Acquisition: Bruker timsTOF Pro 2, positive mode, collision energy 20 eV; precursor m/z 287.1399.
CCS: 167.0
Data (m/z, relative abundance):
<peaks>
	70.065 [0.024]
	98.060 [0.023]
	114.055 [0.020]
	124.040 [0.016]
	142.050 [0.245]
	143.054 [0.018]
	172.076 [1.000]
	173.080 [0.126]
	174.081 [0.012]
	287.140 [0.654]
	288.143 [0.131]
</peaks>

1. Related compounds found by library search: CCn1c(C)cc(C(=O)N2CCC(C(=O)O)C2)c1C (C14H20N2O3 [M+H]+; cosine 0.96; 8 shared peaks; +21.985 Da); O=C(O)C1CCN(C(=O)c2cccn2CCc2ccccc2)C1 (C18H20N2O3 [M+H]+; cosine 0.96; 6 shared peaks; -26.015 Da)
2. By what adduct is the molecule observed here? [M+H]+
3. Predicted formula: C16H18N2O3
4. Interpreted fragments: 172.076 C11H10NO+, 142.050 C6H8NO3+
5. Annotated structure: CCn1cc(C(=O)N2CCC(C(=O)O)C2)c2ccccc21
6. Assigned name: 1-(1-ethyl-1H-indole-3-carbonyl)pyrrolidine-3-carboxylic acid
